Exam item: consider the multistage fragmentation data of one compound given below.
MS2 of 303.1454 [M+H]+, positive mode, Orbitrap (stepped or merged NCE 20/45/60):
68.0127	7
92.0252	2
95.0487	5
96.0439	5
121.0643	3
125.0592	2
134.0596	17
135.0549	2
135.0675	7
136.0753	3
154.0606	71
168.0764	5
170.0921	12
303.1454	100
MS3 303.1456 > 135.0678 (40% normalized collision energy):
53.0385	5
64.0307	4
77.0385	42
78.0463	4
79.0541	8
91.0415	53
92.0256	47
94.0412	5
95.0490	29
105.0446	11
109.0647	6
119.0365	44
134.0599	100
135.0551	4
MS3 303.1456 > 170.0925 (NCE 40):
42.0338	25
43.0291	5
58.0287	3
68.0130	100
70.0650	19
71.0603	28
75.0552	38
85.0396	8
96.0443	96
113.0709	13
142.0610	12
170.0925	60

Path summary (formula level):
C15H19N4O3+ -(C7H10N3O2)-> C8H9NO+
C15H19N4O3+ -(C8H7NO)-> C7H12N3O2+
formula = C15H18N4O3
smiles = CCN(N=Cc1ccc(OC)cc1)c1cc(=O)n(C)c(=O)[nH]1
